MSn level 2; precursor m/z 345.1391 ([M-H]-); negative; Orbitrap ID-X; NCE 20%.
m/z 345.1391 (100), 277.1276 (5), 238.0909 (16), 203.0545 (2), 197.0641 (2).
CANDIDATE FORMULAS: C17H22N4O2S (+0.1 ppm), C9H24ClFN8OS (-0.7 ppm), C14H26ClF3N2S (+1.9 ppm), C10H25ClFN6O2P (+4.2 ppm), C19H23ClN2O2 (+4.5 ppm); 34 CHNOPSFCl formulas within 5 ppm
FORMULA: C17H22N4O2S
PRECURSOR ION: C17H21N4O2S-
SMILES: Cc1cc(C)c(C)c(S(=O)(=O)NC2CN(c3cnccn3)C2)c1C
NAME: 2,3,5,6-tetramethyl-N-[1-(pyrazin-2-yl)azetidin-3-yl]benzene-1-sulfonamide
